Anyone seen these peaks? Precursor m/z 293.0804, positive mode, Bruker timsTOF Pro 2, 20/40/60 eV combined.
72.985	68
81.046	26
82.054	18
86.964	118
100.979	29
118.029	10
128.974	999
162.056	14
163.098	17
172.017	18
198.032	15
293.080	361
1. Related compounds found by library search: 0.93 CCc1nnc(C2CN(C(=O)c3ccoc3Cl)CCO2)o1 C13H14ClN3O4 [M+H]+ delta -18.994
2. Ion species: [M+H]+
3. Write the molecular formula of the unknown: C13H13ClN4O2
4. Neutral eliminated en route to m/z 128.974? C8H12N4
5. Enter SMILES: O=C(c1ccoc1Cl)N1CCN(c2cnccn2)CC1
